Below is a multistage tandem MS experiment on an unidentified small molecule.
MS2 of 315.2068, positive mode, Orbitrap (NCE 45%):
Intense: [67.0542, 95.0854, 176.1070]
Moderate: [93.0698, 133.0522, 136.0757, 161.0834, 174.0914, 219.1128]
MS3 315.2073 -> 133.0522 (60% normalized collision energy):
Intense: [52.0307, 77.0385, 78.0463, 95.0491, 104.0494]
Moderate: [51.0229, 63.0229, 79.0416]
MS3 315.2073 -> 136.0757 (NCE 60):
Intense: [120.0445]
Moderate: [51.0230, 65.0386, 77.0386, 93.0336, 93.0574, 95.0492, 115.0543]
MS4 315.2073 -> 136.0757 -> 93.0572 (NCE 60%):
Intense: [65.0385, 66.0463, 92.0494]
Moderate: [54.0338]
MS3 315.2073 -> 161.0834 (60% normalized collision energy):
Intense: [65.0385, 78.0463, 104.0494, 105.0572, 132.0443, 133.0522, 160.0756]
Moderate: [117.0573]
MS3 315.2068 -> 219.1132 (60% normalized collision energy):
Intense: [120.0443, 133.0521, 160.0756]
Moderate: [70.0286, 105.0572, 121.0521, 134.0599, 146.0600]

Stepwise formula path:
C19H27N2O2+ -(C11H20NO)-> C8H7NO+
C19H27N2O2+ -(C11H17NO)-> C8H10NO+ -(C2H3O)-> C6H7N+
C19H27N2O2+ -(C9H16NO)-> C10H11NO+
C19H27N2O2+ -(C7H12)-> C12H15N2O2+
- Determine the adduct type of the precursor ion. [M+H]+
- What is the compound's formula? C19H26N2O2
- Which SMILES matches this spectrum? N1(c2ccccc2OC)CCC(NC(=O)C(C2CC2)C2CC2)C1
